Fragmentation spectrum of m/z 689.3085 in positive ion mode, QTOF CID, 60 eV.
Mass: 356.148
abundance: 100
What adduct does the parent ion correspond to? [2M+Na]+
What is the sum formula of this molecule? C19H19N5O
What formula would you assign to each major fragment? 356.148 C19H19N5NaO+
